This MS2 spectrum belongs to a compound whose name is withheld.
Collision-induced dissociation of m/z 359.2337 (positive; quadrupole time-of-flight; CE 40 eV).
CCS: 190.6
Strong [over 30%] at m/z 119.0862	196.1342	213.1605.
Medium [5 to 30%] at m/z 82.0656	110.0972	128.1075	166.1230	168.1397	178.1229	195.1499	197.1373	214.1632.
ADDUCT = [M+H]+
FORMULA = C21H30N2O3
SMILES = CCc1cccc(CC(=O)N2CCC(CC3OCCC3C(N)=O)CC2)c1
